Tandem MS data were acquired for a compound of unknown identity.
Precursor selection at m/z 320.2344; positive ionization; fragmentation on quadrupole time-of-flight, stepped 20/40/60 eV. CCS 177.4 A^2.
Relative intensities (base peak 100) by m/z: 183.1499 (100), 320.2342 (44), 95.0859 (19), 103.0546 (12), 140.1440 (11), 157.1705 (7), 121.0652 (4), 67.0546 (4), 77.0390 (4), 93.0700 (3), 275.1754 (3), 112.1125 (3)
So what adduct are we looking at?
[M+H]+
What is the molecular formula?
C18H29N3O2
Enter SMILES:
CN(C)CC1(CNC(=O)NC(CO)c2ccccc2)CCCC1
